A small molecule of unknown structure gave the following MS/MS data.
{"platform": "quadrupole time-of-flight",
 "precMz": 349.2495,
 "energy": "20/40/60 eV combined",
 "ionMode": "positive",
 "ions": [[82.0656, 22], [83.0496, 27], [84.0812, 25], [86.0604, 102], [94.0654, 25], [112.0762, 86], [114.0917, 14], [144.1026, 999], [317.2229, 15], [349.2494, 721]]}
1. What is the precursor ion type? [M+H]+
2. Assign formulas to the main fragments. 144.1026 C7H14NO2+; 112.0762 C6H10NO+; 86.0604 C4H8NO+
3. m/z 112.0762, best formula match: C6H10NO+
4. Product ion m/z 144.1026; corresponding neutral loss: C13H19NO
5. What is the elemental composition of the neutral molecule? C20H32N2O3
6. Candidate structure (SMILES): COC1CC(CO)N(CC(=O)NCCc2ccc(C(C)(C)C)cc2)C1
